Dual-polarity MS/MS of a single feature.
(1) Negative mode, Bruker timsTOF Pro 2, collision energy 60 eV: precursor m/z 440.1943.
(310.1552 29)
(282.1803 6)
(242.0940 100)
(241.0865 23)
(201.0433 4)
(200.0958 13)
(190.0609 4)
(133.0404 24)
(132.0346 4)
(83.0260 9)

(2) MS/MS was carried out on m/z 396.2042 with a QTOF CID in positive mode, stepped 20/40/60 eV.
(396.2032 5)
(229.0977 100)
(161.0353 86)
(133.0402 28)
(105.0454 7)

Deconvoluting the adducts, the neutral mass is 395.1961 from 440.1943 as [M+HCOO]-; 395.1969 from 396.2042 as [M+H]+.
FORMULA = C21H25N5O3
FRAGMENTS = from the [M+HCOO]- precursor, 310.1552 C18H20N3O2-; 242.0940 C13H12N3O2-; 190.0609 C9H8N3O2-; 133.0404 C7H5N2O-; 83.0260 C3H3N2O-
SMILES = Cc1nc(C2(NC(=O)c3ccc4c(c3)[nH]c(=O)n4C3CCCC3)CCCC2)no1
